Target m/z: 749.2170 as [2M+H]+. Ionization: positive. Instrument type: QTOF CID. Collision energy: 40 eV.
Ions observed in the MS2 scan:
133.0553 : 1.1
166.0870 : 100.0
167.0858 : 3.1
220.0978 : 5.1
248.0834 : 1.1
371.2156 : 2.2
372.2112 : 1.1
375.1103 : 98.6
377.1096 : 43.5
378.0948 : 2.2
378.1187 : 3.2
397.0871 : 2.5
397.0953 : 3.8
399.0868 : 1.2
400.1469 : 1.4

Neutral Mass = 374.1033
Formula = C19H19ClN2O4
Fragments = 375.1103 C19H20ClN2O4+, 220.0978 C12H14NO3+, 166.0870 C9H12NO2+
Smiles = COc1ccc(N2CC(C(=O)Nc3ccc(Cl)cc3)CC2=O)c(OC)c1
